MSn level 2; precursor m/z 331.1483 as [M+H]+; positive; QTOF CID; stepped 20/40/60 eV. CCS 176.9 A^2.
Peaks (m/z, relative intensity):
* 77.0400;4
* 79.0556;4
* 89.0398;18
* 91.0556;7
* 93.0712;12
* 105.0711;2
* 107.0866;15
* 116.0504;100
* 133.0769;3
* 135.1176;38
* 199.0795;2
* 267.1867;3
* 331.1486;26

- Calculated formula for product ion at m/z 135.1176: C10H15+
- Neutral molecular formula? C18H22N2O2S
- Propose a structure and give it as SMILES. C12CC3CCC1(CS(=O)(=O)N2Cc1cccc(C#N)c1)C3(C)C
